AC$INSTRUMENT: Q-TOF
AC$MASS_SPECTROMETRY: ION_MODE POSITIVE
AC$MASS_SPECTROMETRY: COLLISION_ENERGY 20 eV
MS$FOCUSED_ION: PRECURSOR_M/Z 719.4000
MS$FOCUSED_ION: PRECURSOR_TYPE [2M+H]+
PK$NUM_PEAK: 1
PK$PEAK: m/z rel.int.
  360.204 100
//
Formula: C18H25N5O3
Fragments: 360.204 C18H26N5O3+
